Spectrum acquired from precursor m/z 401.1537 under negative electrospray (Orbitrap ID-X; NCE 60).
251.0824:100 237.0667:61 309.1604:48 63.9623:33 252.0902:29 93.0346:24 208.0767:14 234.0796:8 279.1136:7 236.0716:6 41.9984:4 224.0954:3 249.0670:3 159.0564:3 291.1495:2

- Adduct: [M-H]-
- Molecular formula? C21H26N2O4S
- Precursor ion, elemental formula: C21H25N2O4S-
- Report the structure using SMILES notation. CCCCOc1ccc(C(=O)Nc2cc(N3CCCS3(=O)=O)ccc2C)cc1
